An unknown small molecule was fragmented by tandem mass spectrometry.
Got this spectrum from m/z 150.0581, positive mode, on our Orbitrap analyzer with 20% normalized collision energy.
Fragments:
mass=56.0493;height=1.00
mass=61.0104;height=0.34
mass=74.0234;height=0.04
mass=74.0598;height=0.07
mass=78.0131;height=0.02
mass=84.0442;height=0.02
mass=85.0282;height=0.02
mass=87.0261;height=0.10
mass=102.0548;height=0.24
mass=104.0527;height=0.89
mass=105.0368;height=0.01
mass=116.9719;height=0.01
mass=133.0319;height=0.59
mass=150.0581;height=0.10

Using [M+H]+, the arithmetic 150.0581 - 1.0073 gives 149.0508 Da for M.
A 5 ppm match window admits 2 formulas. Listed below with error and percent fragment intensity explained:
C5H11NO2S -1.5 ppm, 100%
C3H5F2N5 -3.2 ppm, 47%
Annotation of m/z 104.0527 as C4H10NS+ requires C5H11NO2S; C3H5F2N5 cannot supply it.
best_formula=C5H11NO2S ppm_error=-1.5 rdbe=1
Formulas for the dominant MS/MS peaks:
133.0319 C5H9O2S+, loss of ammonia (H3N)
104.0527 C4H10NS+, loss of formic acid (or H2O + CO) (CH2O2)
102.0548 C4H8NO2+, loss of methanethiol (CH4S)
87.0261 C4H7S+, loss of CH5NO2
74.0598 C3H8NO+, loss of C2H4OS
61.0104 C2H5S+, loss of C3H7NO2
56.0493 C3H6N+, loss of C2H6O2S
Interpreted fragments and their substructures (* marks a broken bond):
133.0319 *C(CCSC)C(=O)O
104.0527 *C(N)CCSC
102.0548 *CCC(N)C(=O)O
87.0261 *C(*)CCSC
Chemical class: Amino acids, peptides, and analogues
Detected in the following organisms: Caenorhabditis elegans, Homo sapiens, Escherichia coli, Saccharomyces cerevisiae, among others
The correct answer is methionine, C5H11NO2S, SMILES CSCCC(N)C(=O)O.
